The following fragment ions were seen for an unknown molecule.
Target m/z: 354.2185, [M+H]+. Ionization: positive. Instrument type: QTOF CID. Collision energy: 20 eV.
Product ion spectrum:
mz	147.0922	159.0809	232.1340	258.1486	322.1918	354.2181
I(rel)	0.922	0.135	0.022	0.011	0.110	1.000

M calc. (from [M+H]+): 354.2185 - 1.0073 = 353.2112 Da
Considering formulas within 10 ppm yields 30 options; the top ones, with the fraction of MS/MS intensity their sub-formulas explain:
C18H28FN3O3 -0.7 ppm, 99%
C21H27N3O2 +2.5 ppm, 100%
C16H28ClN7 +5.0 ppm, 91%
C14H24FN9O +6.9 ppm, 100%
Tie-break: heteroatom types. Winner C21H27N3O2 (+2.5 ppm, RDBE 10); runner-up C14H24FN9O needs more element kinds.
Assigned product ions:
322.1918 C20H24N3O+, loss of methanol (CH4O)
159.0809 C11H11O+, loss of C10H17N3O
147.0922 C9H11N2+, loss of C12H17NO2
Suggested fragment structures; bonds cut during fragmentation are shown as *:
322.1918 *C1CC(c2nc(C)c(C)[nH]2)N(C(=O)c2ccc(C)c3c2CCC3)C1
159.0809 *C(=O)c1ccc(C)c2c1CCC2
Assigned: 2-[(2S,4R)-4-methoxy-1-(7-methyl-2,3-dihydro-1H-indene-4-carbonyl)pyrrolidin-2-yl]-4,5-dimethyl-1H-imidazole / C21H27N3O2 / COC1CC(c2nc(C)c(C)[nH]2)N(C(=O)c2ccc(C)c3c2CCC3)C1
